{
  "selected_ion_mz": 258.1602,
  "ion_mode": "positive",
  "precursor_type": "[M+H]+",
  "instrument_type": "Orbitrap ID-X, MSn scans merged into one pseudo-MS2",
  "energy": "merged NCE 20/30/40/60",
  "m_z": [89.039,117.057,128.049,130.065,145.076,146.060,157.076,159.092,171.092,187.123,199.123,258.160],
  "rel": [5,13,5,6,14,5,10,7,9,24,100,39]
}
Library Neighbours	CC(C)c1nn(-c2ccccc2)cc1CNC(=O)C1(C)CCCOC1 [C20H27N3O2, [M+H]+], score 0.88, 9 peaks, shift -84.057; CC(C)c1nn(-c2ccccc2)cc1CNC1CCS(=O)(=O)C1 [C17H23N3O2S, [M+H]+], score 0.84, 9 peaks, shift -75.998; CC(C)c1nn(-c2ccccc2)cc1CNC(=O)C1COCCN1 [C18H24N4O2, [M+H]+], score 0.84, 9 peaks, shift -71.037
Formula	C15H19N3O
Fragments	199.123 C13H15N2+, 187.123 C12H15N2+, 145.076 C9H9N2+
Smiles	CC(=O)NCc1cn(-c2ccccc2)nc1C(C)C
